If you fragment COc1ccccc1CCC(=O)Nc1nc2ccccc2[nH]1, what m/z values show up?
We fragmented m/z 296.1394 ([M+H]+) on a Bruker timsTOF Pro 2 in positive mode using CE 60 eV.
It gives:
strong (>30%): 134.0721 [C7H8N3+] 91.0549 [C7H7+] 92.0502
medium (5-30%): 107.0609 65.0390 [C5H5+]
weak (<5%): 121.0655 [C8H9O+] 77.0389 [C6H5+] 105.0706 [C8H9+]
CCS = 167.3
